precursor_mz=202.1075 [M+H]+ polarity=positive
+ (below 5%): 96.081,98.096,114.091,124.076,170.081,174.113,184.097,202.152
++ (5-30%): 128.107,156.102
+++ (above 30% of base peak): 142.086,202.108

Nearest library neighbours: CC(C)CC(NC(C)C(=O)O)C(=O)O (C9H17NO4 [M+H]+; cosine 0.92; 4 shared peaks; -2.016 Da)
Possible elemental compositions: C9H15NO4 (+0.6 ppm)
Which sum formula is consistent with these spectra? C9H15NO4
Assign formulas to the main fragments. 184.097 C9H14NO3+; 156.102 C8H14NO2+; 142.086 C7H12NO2+; 128.107 C7H14NO+
Report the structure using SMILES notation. COC1CCCCN(CC(=O)O)C1=O
Putative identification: 2-(3-methoxy-2-oxoazepan-1-yl)acetic acid
Instrument: Orbitrap ID-X
Which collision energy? 15% (normalized)
